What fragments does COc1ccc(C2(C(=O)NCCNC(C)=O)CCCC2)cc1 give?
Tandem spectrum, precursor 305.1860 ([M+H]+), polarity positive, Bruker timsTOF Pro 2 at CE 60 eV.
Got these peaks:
strong (>30%): 121.0654
medium (5-30%): 77.0388 91.0548 134.0733
weak (<5%): 78.0462 119.0498 175.1126
